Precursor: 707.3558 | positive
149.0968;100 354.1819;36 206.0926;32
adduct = [2M+H]+
neutral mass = 353.1739
formula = C20H23N3O3
fragments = 354.1819 C20H24N3O3+, 206.0926 C10H12N3O2+, 149.0968 C10H13O+
rdbe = 11
smiles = C(C)(NCc1nnc(-c2ccc(OC)cc2)o1)c1ccc(OCC)cc1
instrument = Bruker timsTOF Pro 2
collision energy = 20 eV
ccs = 273.5
